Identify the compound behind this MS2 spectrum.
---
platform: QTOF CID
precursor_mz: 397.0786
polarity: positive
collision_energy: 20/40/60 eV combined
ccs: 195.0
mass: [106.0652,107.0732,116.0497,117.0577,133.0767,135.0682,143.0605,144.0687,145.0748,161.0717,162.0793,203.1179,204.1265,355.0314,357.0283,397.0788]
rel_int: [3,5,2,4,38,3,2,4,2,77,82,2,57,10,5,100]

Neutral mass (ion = [M+H]+): 397.0786 - 1.0073 = 396.0713 Da.
Taking C18H18ClFN2O3S from the 220 candidates at 10 ppm (+0.6 ppm error, RDBE 10).
Annotated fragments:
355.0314 C15H13ClFN2O3S+, loss of propene (C3H6)
162.0793 C9H10N2O+, loss of C9H9ClFO2S
144.0687 C9H8N2+, loss of C9H11ClFO3S
117.0577 C8H7N+, loss of C10H12ClFNO3S
107.0732 C7H9N+, loss of C11H10ClFNO3S
106.0652 C7H8N+, loss of C11H11ClFNO3S
Fragment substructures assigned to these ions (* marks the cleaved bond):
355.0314 *N1C(=O)CCc2cc(NS(=O)(=O)c3ccc(Cl)c(F)c3)ccc21
162.0793 *Nc1ccc2c(c1)CCC(=O)N2*
In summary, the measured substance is CCCN1C(=O)CCc2cc(NS(=O)(=O)c3ccc(Cl)c(F)c3)ccc21, of composition C18H18ClFN2O3S.
